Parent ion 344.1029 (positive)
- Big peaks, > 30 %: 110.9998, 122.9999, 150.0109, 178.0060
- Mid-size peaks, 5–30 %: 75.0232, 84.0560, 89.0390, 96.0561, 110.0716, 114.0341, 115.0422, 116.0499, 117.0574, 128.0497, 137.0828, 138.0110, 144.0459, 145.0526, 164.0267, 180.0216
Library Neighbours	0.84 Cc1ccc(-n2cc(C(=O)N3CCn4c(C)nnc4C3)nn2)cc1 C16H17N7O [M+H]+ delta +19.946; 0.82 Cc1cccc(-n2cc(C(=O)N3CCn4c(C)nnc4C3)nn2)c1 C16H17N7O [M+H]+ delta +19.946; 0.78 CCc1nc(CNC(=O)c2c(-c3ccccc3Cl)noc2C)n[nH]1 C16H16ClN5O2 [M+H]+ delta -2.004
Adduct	[M+H]+
Neutral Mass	343.0948
Formula	C15H14ClN7O
Fragments	137.0828 C6H9N4+, 110.9998 C6H4Cl+, 110.0716 C5H8N3+
Smiles	Cc1nnc2n1CCN(C(=O)c1cn(-c3ccccc3Cl)nn1)C2
Name	1-(2-chlorophenyl)-4-{3-methyl-5H,6H,7H,8H-[1,2,4]triazolo[4,3-a]pyrazine-7-carbonyl}-1H-1,2,3-triazole
Instrument	Bruker timsTOF Pro 2
Collision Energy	60 eV
Ccs	185.4
